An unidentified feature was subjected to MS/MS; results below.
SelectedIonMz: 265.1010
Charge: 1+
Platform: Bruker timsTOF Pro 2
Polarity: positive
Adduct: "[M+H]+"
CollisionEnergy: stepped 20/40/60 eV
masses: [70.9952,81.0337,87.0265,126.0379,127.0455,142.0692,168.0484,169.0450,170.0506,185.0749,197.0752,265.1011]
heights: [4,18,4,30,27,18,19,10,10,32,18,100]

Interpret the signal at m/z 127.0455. C6H9NS+
Based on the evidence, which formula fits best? C13H16N2O2S
Ring/double-bond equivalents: 7
Present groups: amide; furan; thiazole
Annotation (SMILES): Cc1nc(C(C)C)sc1C(=O)NCc1ccco1
